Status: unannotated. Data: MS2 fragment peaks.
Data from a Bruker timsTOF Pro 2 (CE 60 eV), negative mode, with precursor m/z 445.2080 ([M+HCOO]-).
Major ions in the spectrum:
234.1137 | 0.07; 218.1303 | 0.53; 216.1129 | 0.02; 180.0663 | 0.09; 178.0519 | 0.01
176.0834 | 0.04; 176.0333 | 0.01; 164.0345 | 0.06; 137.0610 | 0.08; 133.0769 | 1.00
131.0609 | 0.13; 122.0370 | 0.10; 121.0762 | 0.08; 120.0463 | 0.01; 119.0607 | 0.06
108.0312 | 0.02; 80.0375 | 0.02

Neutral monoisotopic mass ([M+HCOO]-): 445.2080 - 44.9982 = 400.2098 Da
The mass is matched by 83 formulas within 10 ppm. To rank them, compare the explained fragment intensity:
C22H29FN4S +0.3 ppm, 100%
C21H28N4O4 -3.1 ppm, 100%
C17H24N10O2 +3.6 ppm, 100%
The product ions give C21H28N4O4 and C17H24N10O2 the same support; formula: C21H28N4O4 (-3.1 ppm, RDBE 10).
With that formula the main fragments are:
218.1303 C12H16N3O-, loss of C10H13NO5
180.0663 C9H10NO3-, loss of C13H19N3O3
137.0610 C8H9O2-, loss of C14H20N4O4
133.0769 C8H9N2-, loss of C14H20N2O6
131.0609 C8H7N2-, loss of C14H22N2O6
122.0370 C5H4N3O-, loss of C17H25NO5
121.0762 C7H9N2-, loss of C15H20N2O6
Bond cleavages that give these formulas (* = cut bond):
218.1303 *CC1CCn2ncc(C(=O)NC(C)C)c2C1
180.0663 *NC(=O)c1cc(OC)cc(OC)c1
137.0610 *c1cc(OC)cc(OC)c1
133.0769 *CC1CCn2ncc(*)c2C1
Output: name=5-{[(3,5-dimethoxyphenyl)formamido]methyl}-N-(propan-2-yl)-4H,5H,6H,7H-pyrazolo[1,5-a]pyridine-3-carboxamide; formula=C21H28N4O4; smiles=COc1cc(OC)cc(C(=O)NCC2CCn3ncc(C(=O)NC(C)C)c3C2)c1
